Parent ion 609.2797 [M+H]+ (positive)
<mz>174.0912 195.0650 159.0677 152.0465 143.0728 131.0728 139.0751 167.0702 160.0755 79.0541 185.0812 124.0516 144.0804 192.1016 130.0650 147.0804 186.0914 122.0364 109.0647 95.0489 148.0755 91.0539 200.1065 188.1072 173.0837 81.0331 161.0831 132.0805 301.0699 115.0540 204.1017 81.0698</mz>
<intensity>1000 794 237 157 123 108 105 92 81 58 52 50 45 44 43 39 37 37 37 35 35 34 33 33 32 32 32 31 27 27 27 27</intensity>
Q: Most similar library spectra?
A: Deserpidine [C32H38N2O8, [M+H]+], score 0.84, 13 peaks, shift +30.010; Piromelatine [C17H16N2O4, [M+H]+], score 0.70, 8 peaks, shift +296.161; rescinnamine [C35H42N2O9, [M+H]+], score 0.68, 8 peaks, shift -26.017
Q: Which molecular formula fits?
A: C33H40N2O9
Q: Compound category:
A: Alkaloids and derivatives / Yohimbine alkaloids
Q: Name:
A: reserpine
Q: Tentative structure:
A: COC(=O)C1C2CC3c4[nH]c5cc(OC)ccc5c4CCN3CC2CC(OC(=O)c2cc(OC)c(OC)c(OC)c2)C1OC
Q: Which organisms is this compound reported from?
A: Rauvolfia serpentina, Rauvolfia verticillata and 12 more
Q: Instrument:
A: Orbitrap ID-X
Q: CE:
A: 60% (normalized)
